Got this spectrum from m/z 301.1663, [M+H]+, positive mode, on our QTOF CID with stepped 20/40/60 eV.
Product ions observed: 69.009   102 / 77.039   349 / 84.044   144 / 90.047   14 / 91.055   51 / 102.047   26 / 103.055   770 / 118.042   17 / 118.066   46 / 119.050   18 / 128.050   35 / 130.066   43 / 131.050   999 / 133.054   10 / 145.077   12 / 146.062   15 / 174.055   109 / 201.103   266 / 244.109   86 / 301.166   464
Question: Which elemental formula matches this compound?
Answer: C16H20N4O2
Question: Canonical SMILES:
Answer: CCc1noc(-c2ccc(CCNC(=O)N3CCC3)cc2)n1
Question: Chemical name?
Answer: N-{2-[4-(3-ethyl-1,2,4-oxadiazol-5-yl)phenyl]ethyl}azetidine-1-carboxamide
